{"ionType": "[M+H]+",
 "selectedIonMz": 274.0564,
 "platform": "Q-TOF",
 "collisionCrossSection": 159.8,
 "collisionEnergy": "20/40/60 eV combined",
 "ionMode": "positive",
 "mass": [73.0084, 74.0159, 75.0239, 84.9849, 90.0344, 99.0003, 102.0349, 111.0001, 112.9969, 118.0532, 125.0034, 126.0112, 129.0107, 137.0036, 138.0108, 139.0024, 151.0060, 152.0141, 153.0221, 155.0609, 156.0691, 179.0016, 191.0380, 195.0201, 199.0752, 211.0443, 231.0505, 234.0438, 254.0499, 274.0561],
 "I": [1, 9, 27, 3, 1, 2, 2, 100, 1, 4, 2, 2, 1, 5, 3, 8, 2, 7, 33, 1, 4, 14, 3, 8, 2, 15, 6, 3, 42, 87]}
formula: C11H10ClF2N3O
smiles: o1c(NCC(C)(F)F)nnc1-c1cccc(Cl)c1
